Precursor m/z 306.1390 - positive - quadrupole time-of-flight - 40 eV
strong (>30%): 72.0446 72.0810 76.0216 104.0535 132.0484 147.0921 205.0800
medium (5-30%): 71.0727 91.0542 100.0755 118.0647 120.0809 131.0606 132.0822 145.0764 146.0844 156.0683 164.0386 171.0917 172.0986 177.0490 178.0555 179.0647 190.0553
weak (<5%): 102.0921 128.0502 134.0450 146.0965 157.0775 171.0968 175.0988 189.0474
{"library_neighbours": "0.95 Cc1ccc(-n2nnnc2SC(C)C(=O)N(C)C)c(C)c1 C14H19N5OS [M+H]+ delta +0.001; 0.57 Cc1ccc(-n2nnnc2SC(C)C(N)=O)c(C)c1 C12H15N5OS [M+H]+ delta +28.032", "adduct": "[M+H]+", "formula": "C14H19N5OS", "groups": "amide; thioether; benzene ring", "smiles": "n1(-c2c(C)cccc2C)nnnc1SC(C)C(=O)N(C)C"}
